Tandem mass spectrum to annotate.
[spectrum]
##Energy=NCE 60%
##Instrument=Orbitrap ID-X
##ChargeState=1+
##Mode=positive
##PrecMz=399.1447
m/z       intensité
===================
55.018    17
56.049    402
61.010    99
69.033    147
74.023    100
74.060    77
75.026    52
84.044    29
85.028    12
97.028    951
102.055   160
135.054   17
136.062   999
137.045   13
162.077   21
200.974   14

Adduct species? [M]+. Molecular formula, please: C15H23N6O5S+. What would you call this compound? S-adenosyl-L-methionine. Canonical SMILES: C[S+](CCC(N)C(=O)O)CC1OC(n2cnc3c(N)ncnc32)C(O)C1O.
